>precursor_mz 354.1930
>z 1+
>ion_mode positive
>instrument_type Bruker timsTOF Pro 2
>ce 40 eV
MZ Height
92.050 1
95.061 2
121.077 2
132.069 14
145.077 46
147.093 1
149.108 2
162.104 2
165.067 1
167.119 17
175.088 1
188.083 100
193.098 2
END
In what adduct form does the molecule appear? [M+H]+
Elemental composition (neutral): C19H23N5O2
SMILES: Cn1nccc1C1OCCCC1C(=O)NCCc1nc2ccccc2[nH]1
